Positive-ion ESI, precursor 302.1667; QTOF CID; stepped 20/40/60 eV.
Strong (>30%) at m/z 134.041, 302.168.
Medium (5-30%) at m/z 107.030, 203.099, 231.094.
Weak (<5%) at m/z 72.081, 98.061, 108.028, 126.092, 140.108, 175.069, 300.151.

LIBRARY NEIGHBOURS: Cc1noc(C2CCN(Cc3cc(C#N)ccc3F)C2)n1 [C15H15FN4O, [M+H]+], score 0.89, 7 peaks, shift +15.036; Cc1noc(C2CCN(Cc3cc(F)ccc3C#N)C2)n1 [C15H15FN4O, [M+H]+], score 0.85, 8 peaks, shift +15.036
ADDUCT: [M+H]+
FORMULA: C17H20FN3O
FRAGMENTS: 231.094 C13H12FN2O+, 203.099 C12H12FN2+, 134.041 C8H5FN+
RDBE: 9
SMILES: N#Cc1cc(F)ccc1CN1CCC(C(=O)N2CCCC2)C1
